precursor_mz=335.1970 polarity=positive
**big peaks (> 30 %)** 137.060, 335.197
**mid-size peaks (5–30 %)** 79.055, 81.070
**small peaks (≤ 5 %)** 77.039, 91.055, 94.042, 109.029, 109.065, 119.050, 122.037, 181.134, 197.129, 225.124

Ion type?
[M+H]+
State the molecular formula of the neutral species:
C18H26N2O4
Name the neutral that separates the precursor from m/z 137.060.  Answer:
C10H18N2O2
Which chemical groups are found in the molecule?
amide; piperidine; furan
Identify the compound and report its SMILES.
CC(C)c1occc1C(=O)N1CCC(C2CCC(C(N)=O)O2)CC1
Exam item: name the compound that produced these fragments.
(2R,5S)-5-{1-[2-(propan-2-yl)furan-3-carbonyl]piperidin-4-yl}oxolane-2-carboxamide
MS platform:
Bruker timsTOF Pro 2
Energy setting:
20/40/60 eV combined
Collision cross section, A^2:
173.5
